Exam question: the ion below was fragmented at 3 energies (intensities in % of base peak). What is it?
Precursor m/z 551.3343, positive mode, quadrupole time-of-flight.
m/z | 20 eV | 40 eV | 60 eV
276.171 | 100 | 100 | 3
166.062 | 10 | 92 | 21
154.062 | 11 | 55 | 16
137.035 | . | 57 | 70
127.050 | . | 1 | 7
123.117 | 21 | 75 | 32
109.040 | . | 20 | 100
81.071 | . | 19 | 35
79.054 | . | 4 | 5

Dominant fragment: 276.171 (C15H22N3O2+) at low energy, 109.040 (C5H5N2O+) at high energy.
Adduct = [2M+H]+
Fragments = 276.171 C15H22N3O2+, 166.062 C7H8N3O2+, 154.062 C6H8N3O2+, 137.035 C6H5N2O2+, 123.117 C9H15+, 109.040 C5H5N2O+, 81.071 C6H9+
Formula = C15H21N3O2
Smiles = COc1cncc(C(=O)N2CC3(CCC3)C2C(C)C)n1
